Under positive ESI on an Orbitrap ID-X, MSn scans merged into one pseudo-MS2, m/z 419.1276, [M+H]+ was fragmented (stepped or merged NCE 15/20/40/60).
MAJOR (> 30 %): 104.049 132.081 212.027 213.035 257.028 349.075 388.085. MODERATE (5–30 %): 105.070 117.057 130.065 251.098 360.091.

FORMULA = C20H20ClFN4O3
SMILES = C(NC(=O)c1cccc(NC2CCN(c3ccc(Cl)c(F)c3)C2=O)c1)C(=O)NC
